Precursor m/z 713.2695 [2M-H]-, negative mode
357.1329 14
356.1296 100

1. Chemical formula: C20H20FNO4
2. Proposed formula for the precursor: C40H39F2N2O8-
3. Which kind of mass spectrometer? Bruker timsTOF Pro 2
4. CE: 20 eV
5. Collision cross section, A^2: 275.1
